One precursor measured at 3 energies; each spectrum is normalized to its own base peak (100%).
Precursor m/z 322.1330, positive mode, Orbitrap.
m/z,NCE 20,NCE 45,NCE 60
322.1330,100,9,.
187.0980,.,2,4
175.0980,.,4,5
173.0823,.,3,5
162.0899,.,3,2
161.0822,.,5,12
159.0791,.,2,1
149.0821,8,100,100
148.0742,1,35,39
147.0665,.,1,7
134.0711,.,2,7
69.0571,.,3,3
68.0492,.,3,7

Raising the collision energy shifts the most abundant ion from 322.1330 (C14H20N5O2S+) to 149.0821 (C7H9N4+).
ADDUCT	[M+H]+
FRAGMENTS	161.0822 C8H9N4+; 149.0821 C7H9N4+; 148.0742 C7H8N4+
FORMULA	C14H19N5O2S
SMILES	Cc1cc2c(N3CCN(S(=O)(=O)C4CC4)CC3)nccn2n1
